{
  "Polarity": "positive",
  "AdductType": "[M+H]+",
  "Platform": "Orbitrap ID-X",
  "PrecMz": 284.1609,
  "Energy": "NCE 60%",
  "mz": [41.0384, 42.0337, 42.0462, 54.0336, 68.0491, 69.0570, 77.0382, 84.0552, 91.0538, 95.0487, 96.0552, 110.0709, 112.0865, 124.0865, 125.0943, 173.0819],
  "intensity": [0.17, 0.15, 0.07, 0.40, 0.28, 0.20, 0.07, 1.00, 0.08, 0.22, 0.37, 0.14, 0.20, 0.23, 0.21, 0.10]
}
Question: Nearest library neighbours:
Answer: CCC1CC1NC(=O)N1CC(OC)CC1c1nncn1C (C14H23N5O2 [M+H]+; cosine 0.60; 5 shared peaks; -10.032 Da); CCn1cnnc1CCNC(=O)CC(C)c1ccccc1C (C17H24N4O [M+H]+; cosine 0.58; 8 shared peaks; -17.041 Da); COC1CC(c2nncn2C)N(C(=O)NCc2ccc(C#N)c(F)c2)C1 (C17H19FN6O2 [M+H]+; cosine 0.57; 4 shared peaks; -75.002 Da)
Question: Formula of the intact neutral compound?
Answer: C14H17N7
Question: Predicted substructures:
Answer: benzene ring
Question: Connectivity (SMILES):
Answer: CCn1nnc(C)c1CNc1cnn(-c2ccccc2)n1
